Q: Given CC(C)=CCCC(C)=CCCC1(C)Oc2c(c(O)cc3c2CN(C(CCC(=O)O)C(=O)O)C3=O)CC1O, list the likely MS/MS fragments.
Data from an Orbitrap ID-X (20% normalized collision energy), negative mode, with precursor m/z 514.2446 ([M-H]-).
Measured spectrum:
s (>30%): 514.243. m (5-30%): 276.086, 452.242, 470.253.
